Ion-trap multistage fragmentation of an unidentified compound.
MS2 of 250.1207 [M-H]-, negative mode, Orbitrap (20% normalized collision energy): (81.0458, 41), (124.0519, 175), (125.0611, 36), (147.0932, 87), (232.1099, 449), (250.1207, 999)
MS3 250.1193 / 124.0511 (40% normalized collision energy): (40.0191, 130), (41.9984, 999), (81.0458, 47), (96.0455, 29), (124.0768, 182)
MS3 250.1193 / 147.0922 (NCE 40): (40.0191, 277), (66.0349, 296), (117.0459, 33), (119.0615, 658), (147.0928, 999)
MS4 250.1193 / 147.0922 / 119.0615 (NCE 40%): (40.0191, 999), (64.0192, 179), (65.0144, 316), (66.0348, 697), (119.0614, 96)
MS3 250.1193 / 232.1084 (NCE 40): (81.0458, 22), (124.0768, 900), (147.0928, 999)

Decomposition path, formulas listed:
C12H16N3O3-, minus C7H10O2 gives C5H6N3O-
C12H16N3O3-, minus H2O gives C12H14N3O2-
Identify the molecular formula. C12H17N3O3
Best-matching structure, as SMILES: Cc1cc(C(=O)NC2CCC(C(=O)O)CC2)n[nH]1
